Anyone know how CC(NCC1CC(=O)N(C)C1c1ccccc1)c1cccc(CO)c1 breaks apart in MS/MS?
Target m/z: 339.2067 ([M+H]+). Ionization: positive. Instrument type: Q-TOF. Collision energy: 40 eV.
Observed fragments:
peaks <- data.frame(mz = c(135.0807, 176.1074, 105.0700, 91.0543, 117.0700, 119.0858, 120.0828, 174.0920),
  intensity = c(1.00, 0.84, 0.80, 0.74, 0.54, 0.45, 0.22, 0.11))
